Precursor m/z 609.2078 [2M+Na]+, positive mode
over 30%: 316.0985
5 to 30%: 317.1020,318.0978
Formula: C15H19NO3S
Precursor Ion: C30H38N2NaO6S2+
Fragments: 316.0985 C15H19NNaO3S+
Instrument: Bruker timsTOF Pro 2
Collision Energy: 40 eV
Ccs: 243.9
